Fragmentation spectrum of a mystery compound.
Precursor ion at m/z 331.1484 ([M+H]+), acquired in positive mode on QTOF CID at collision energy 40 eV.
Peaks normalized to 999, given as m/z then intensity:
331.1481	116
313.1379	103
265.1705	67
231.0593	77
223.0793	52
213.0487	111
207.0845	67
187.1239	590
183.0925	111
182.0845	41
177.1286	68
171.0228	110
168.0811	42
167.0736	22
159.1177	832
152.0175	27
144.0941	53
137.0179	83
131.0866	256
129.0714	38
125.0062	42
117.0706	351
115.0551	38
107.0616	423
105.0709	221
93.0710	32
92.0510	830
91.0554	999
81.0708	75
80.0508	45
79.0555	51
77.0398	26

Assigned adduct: [M+H]+. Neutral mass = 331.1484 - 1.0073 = 330.1411 Da.
Mass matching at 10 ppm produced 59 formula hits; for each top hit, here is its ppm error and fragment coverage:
C15H23FN2O3S -0.7 ppm, 94%
C18H22N2O2S +2.8 ppm, 100%
C15H20F2N2O4 +6.1 ppm, 96%
Consensus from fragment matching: C18H22N2O2S (+2.8 ppm error, RDBE 9).
Fragments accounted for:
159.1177 C12H15+, loss of C6H8N2O2S
131.0866 C10H11+, loss of C8H12N2O2S
117.0706 C9H9+, loss of C9H14N2O2S
107.0616 C6H7N2+, loss of C12H16O2S
105.0709 C8H9+, loss of C10H14N2O2S
92.0510 C6H6N+, loss of C12H17NO2S
91.0554 C7H7+, loss of C11H16N2O2S; benzyl/tropylium
Fragment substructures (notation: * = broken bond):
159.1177 *c1ccc(C2CCCCC2)cc1
107.0616 *NCc1ccccn1
92.0510 *Cc1ccccn1
Pretty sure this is O=S(=O)(NCc1ccccn1)c1ccc(C2CCCCC2)cc1 - formula checks out as C18H22N2O2S.
